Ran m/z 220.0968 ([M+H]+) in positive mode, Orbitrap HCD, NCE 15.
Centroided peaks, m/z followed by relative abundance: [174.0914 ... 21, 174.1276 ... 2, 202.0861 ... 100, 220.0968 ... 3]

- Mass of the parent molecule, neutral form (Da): 219.0895
- What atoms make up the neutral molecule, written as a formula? C12H13NO3
- Fragmentation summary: 202.0861 C12H12NO2+, 174.0914 C11H12NO+
- Neutral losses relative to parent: H2O (water) to 202.0861; CH2O2 (formic acid (or H2O + CO)) to 174.0914
- Top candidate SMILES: O=C(O)CCC1Cc2ccccc2NC1=O
